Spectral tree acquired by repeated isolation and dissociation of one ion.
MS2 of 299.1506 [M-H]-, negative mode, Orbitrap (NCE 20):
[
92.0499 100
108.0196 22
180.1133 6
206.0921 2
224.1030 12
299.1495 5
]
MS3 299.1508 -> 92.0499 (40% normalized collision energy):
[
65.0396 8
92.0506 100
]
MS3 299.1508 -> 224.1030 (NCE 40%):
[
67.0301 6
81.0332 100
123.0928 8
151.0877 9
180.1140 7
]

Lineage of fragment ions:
C16H19N4O2- -(C10H13N3O2)-> C6H6N-
Formula	C16H20N4O2
Smiles	O=C(Nc1ccccc1)Nc1cnn(CC2CCOCC2)c1
